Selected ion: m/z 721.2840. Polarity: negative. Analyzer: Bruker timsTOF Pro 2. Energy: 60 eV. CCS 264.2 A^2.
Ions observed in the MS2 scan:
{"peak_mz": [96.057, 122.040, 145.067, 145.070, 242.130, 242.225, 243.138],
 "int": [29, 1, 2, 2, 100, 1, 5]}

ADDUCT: [2M-H]-
FORMULA: C18H23N3O3S
FRAGMENTS: 242.130 C14H16N3O-, 96.057 C4H6N3-
SMILES: Cc1cccc(CCC(=O)Nc2cc(C)nn2C2CCS(=O)(=O)C2)c1
